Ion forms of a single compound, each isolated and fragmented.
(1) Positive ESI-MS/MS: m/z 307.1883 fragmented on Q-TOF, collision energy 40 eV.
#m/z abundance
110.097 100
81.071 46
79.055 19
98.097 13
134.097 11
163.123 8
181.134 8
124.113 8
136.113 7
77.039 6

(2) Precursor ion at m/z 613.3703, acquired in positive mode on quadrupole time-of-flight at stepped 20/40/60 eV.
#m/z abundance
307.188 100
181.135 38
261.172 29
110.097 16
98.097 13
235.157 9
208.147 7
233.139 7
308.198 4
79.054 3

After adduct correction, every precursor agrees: 306.1810 from 307.1883 as [M+H]+, 306.1815 from 613.3703 as [2M+H]+.
FORMULA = C14H22N6O2
FRAGMENTS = from the [2M+H]+ precursor, 208.147 C11H18N3O+, 181.135 C10H17N2O+, 110.097 C7H12N+, 98.097 C6H12N+, 79.054 C6H7+
SMILES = CCc1noc(CNC2CCCCC2n2cc(CO)nn2)n1
